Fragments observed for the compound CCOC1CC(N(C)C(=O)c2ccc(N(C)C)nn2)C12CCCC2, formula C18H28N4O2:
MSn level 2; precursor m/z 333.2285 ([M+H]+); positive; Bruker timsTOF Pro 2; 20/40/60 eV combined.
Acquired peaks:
strong (>30%): 79.0542 [C6H7+] 107.0858 [C8H11+] 150.0667 [C7H8N3O+] 181.1088 [C8H13N4O+] 333.2290 [C18H29N4O2+]
medium (5-30%): 77.0386 [C6H5+] 81.0698 [C6H9+] 91.0546 [C7H7+] 93.0450 [C5H5N2+] 94.0655 [C6H8N+] 95.0621 97.1014 [C7H13+] 122.0630 125.0964 [C8H13O+] 153.1281 [C10H17O+] 192.1005 [C11H14NO2+] 193.1088 [C9H13N4O+] 287.1874 [C16H23N4O+]
weak (<5%): 105.0702 [C8H9+] 109.1014 [C8H13+]
Collision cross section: 186.0
